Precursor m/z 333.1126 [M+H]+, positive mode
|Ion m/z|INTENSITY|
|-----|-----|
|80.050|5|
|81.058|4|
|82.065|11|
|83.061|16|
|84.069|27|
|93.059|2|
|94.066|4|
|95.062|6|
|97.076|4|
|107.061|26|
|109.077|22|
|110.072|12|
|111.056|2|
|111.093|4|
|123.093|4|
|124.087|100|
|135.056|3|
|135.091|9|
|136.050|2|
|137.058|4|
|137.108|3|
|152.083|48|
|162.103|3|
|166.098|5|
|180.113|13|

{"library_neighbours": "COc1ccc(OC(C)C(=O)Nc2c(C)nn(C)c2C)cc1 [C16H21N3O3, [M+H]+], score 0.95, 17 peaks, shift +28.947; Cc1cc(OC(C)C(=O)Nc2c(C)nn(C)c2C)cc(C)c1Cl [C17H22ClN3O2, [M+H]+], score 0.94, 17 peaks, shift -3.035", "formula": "C16H17ClN4O2", "precursor_ion": "C16H18ClN4O2+", "fragments": "180.113 C9H14N3O+; 152.083 C7H10N3O+; 124.087 C6H10N3+; 109.077 C6H9N2+; 107.061 C6H7N2+", "smiles": "Cc1nn(C)c(C)c1NC(=O)C(C)Oc1ccc(C#N)cc1Cl", "name": "2-(2-chloro-4-cyanophenoxy)-N-(1,3,5-trimethyl-1H-pyrazol-4-yl)propanamide", "instrument": "Bruker timsTOF Pro 2", "collision_energy": "60 eV"}
